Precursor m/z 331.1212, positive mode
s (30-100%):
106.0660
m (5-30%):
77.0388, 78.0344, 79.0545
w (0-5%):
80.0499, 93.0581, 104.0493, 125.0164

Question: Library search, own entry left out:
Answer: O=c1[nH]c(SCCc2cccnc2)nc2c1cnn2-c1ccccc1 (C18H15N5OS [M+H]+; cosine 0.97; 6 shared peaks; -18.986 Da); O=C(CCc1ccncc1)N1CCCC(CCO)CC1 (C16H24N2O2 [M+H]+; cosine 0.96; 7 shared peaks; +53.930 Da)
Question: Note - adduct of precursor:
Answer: [M+H]+
Question: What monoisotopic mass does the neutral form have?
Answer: 330.1135
Question: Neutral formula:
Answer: C18H19ClN2O2
Question: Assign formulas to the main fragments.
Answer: 106.0660 C7H8N+, 79.0545 C6H7+, 78.0344 C5H4N+, 77.0388 C6H5+
Question: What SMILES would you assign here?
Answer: O=C(CCc1ccncc1)N1CCC(O)C1c1ccc(Cl)cc1
Question: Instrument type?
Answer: Bruker timsTOF Pro 2
Question: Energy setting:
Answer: 60 eV
Question: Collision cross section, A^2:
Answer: 176.6
